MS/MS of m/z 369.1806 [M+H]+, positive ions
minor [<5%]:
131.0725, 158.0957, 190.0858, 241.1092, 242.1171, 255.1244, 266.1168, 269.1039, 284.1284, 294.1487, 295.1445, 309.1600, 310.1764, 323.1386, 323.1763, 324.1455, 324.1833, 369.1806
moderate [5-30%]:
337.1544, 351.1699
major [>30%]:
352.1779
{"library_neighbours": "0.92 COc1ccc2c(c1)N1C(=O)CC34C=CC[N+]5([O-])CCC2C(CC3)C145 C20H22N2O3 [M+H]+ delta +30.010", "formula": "C21H24N2O4", "fragments": "352.1779 C21H24N2O3+, 351.1699 C21H23N2O3+, 337.1544 C20H21N2O3+, 324.1833 C20H24N2O2+, 309.1600 C19H21N2O2+, 294.1487 C19H20NO2+", "class": "Organoheterocyclic compounds > Quinolines and derivatives > Hydroquinolines", "smiles": "COc1cc2c(cc1OC)N1C(=O)CC34C=CC[N+]5([O-])CCC2C(CC3)C145", "instrument": "Orbitrap ID-X", "collision_energy": "45% (normalized)"}
